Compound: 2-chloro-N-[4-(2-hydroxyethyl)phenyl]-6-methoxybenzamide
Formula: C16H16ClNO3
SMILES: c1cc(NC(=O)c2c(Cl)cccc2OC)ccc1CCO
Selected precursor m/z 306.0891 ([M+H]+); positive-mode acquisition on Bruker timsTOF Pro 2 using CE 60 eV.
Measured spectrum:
Mass,I,label
75.023,18.3,C6H3+
77.039,14.7,C6H5+
111.000,28.5,C6H4Cl+
125.987,100.0,C6H3ClO+
153.982,41.1,C7H3ClO2+
169.006,35.7,C8H6ClO2+
Ion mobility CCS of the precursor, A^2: 170.4
